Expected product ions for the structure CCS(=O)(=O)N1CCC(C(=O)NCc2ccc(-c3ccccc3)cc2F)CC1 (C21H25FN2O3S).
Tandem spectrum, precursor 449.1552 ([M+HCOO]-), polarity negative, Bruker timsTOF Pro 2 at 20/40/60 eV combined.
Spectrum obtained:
DOMINANT (above 30% of base peak): m/z 403.1500 [C21H24FN2O3S-]
INTERMEDIATE (5-30%): m/z 108.0124 [C2H6NO2S-], 207.0693, 262.1240 [C18H16NO-], 291.1508 [C19H19N2O-], 383.1436 [C21H23N2O3S-]
MINOR (below 5%): m/z 79.9811 [H2NO2S-], 178.0667 [C13H8N-]
CCS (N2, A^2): 214.3
